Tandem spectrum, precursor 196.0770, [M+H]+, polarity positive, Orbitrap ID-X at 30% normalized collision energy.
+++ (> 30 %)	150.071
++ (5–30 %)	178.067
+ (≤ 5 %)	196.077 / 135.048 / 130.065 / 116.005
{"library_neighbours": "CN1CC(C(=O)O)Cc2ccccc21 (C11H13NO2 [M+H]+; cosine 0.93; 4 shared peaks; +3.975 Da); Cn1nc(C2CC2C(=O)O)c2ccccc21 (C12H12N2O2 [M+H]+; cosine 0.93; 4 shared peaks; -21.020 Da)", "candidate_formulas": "C10H10FNO2 (+0.9 ppm)", "formula": "C10H10FNO2", "smiles": "O=C(O)C1CNc2ccc(F)cc2C1", "name": "6-fluoro-1,2,3,4-tetrahydroquinoline-3-carboxylic acid"}
